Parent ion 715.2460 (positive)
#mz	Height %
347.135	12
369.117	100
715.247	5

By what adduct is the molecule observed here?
[2M+Na]+
Identify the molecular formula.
C16H18N4O5
Identify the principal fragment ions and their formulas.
369.117 C16H18N4NaO5+
How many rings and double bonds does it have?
10
Instrument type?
Bruker timsTOF Pro 2
Collision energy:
20 eV
CCS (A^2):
270.0
